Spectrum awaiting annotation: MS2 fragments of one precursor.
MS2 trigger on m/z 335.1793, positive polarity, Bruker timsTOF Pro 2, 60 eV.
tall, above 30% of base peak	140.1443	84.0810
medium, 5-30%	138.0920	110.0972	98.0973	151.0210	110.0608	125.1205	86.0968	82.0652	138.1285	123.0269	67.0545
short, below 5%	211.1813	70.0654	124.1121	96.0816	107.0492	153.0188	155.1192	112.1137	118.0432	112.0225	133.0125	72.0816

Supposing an [M+H]+ ion, M works out to 335.1793 - 1.0073 = 334.1720 Da.
Taking C18H26N2O2S from the 40 candidates at 10 ppm (+1.6 ppm error, RDBE 7).
Consistent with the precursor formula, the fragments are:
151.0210 C8H7OS+, loss of C10H20N2O
140.1443 C9H18N+, loss of C9H9NO2S
138.0920 C8H12NO+, loss of C10H15NOS
125.1205 C8H15N+, loss of C10H12NO2S
110.0972 C7H12N+, loss of C11H15NO2S
110.0608 C6H8NO+, loss of C12H19NOS
98.0973 C6H12N+, loss of C12H15NO2S
86.0968 C5H12N+, loss of C13H15NO2S
84.0810 C5H10N+, loss of C13H17NO2S; tetrahydropyridinium (piperidine type)
Portions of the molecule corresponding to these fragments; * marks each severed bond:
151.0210 *C1CSc2ccccc2O1
140.1443 *C1CCN(CC(C)C)CC1
Output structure CC(C)CN1CCC(NC(=O)C2CSc3ccccc3O2)CC1, formula C18H26N2O2S.
